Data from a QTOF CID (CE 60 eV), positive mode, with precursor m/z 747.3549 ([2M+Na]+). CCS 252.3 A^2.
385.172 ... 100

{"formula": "C17H25F3N2O3"}
